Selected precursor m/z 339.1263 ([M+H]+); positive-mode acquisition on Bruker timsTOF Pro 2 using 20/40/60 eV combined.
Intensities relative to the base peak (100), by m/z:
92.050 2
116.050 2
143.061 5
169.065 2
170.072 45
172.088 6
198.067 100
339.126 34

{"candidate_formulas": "C17H20ClFN2O2 (-2.1 ppm), C18H15FN4O2 (+3.3 ppm), C14H21ClF2N2O3 (-5.5 ppm), C10H22F3N2O5P (-8.3 ppm); 72 CHNOPSFCl formulas within 10 ppm", "formula": "C18H15FN4O2", "groups": "amide; methoxy; aniline nitrogen; benzene ring; pyrimidine; aryl fluoride", "smiles": "COc1cccc(NC(=O)c2ccc(Nc3ncccn3)cc2)c1F"}
